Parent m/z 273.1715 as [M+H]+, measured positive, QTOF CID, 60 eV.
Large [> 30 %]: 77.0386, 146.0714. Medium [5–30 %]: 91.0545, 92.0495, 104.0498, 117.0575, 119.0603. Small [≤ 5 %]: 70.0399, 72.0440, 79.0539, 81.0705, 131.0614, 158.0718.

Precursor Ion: C15H21N4O+
Formula: C15H20N4O
Smiles: CC1(C)CC(NCc2nncn2-c2ccccc2)CO1
